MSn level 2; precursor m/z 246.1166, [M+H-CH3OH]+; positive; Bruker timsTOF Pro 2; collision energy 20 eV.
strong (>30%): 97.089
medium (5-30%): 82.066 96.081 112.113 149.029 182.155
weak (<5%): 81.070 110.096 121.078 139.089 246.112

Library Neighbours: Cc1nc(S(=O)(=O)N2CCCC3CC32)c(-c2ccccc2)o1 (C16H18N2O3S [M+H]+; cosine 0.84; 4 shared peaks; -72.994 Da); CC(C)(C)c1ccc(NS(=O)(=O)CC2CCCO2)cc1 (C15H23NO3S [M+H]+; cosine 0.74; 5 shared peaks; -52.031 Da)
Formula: C12H23NO4S
Precursor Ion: C11H20NO3S+
Rdbe: 2
Name: 3-methoxy-3-methyl-1-[(oxolan-3-yl)methanesulfonyl]piperidine
Smiles: COC1(C)CCCN(S(=O)(=O)CC2CCOC2)C1
